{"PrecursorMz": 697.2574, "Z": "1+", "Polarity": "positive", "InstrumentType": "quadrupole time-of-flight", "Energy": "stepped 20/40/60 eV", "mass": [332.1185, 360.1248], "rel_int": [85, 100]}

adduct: [2M+Na]+
formula: C18H16FN5O
